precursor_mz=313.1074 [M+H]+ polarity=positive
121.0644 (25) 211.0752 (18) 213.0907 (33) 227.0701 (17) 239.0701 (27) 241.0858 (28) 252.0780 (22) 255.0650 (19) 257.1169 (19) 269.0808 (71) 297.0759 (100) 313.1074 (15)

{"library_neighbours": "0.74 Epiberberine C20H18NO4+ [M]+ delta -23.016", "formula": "C18H16O5", "fragments": "297.0759 C17H13O5+, 269.0808 C16H13O4+, 252.0780 C16H12O3+, 241.0858 C15H13O3+, 239.0701 C15H11O3+", "class": "Phenylpropanoids and polyketides / Isoflavonoids", "np_class": "Shikimates and Phenylpropanoids / Isoflavonoids / Isoflavones", "groups": "methoxy; benzene ring", "smiles": "COc1ccc(-c2coc3cc(OC)c(OC)cc3c2=O)cc1", "name": "4',6,7-Trimethoxyisoflavone", "reported_from": "Myroxylon peruiferum", "instrument": "Orbitrap ID-X", "collision_energy": "60% (normalized)"}
